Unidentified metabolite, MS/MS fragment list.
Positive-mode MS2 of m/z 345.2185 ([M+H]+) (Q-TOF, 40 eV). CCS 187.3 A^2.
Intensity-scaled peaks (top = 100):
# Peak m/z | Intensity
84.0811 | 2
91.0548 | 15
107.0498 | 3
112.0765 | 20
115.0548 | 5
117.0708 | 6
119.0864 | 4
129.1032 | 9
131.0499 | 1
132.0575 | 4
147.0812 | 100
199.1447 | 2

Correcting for [M+H]+, the parent compound comes out at 345.2185 - 1.0073 = 344.2112 Da.
10 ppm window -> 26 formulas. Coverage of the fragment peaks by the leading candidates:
C20H28N2O3 +3.6 ppm, 97%
C15H26F2N6O -7.0 ppm, 97%
C13H25FN8O2 +8.1 ppm, 97%
Fragment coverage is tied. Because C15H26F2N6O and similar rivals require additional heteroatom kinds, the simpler C20H28N2O3 is chosen (+3.6 ppm; RDBE 8).
Main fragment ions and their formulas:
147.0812 C10H11O+, loss of C10H18N2O2
132.0575 C9H8O+, loss of C11H21N2O2
129.1032 C6H13N2O+, loss of C14H16O2
119.0864 C9H11+, loss of C11H18N2O3
117.0708 C9H9+, loss of C11H20N2O3
115.0548 C9H7+, loss of C11H22N2O3
112.0765 C6H10NO+, loss of C14H19NO2
91.0548 C7H7+, loss of C13H22N2O3; benzyl/tropylium
The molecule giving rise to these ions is COc1cccc2c1CCC2NC(=O)C1CCN(C(=O)C(C)C)CC1 (C20H28N2O3).
